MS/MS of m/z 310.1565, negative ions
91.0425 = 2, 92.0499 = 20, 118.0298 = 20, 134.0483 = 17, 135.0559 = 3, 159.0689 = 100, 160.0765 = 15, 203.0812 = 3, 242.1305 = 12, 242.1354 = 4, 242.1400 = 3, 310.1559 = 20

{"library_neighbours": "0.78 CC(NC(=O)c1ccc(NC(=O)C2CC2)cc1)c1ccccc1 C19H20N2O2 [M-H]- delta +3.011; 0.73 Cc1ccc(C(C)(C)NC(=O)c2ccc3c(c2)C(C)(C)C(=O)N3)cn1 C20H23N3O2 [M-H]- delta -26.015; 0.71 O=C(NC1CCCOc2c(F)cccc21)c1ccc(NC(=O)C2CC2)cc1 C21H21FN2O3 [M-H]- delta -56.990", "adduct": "[M-H]-", "candidate_formulas": "C18H21N3O2 (+1.3 ppm), C13H24F3N3S (-1.7 ppm), C13H27FNO4P (-7.7 ppm); 26 CHNOPSFCl formulas within 10 ppm", "formula": "C18H21N3O2", "precursor_ion": "C18H20N3O2-", "fragments": "242.1305 C14H16N3O-; 203.0812 C11H11N2O2-; 160.0765 C10H10NO-; 159.0689 C10H9NO-; 135.0559 C7H7N2O-; 134.0483 C7H6N2O-; 118.0298 C7H4NO-; 92.0499 C6H6N-", "smiles": "Cc1ccc(CNC(=O)c2ccc(NC(=O)C3CC3)cc2)n1C", "instrument": "Bruker timsTOF Pro 2", "collision_energy": "40 eV", "ccs": "189.9"}
